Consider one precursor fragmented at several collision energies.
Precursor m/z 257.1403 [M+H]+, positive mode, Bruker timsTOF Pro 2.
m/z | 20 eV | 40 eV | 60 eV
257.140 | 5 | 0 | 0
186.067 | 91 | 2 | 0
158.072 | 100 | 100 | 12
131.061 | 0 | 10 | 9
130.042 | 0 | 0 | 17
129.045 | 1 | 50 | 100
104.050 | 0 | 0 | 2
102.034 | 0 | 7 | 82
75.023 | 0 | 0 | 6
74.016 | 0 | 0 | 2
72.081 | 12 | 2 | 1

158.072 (C9H8N3+) rules the low-energy spectrum, and 129.045 (C8H5N2+) rules the high-energy one.
Fragmentation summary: 186.067 C10H8N3O+; 158.072 C9H8N3+; 131.061 C8H7N2+; 129.045 C8H5N2+; 72.081 C4H10N+. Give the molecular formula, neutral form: C14H16N4O. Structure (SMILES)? O=C(CNc1cnc2ccccc2n1)N1CCCC1. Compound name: 1-(pyrrolidin-1-yl)-2-[(quinoxalin-2-yl)amino]ethan-1-one.
